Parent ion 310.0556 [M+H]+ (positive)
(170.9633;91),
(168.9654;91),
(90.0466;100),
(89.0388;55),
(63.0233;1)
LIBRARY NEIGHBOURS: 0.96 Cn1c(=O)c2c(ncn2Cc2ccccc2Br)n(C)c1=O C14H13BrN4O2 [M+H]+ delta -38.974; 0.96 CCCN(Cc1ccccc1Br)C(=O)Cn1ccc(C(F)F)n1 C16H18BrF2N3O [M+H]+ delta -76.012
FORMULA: C13H16BrN3O
SMILES: CCc1nc(CN(C)Cc2ccccc2Br)no1
INSTRUMENT: Bruker timsTOF Pro 2
COLLISION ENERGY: 60 eV
CCS: 158.5
